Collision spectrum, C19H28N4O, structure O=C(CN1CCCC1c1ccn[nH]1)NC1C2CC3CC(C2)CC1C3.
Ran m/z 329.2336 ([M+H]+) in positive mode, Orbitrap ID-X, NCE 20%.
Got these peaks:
135.1168	3	C10H15+
150.1026	20	C8H12N3+
152.1433	4	C10H18N+
329.2338	100	C19H29N4O+
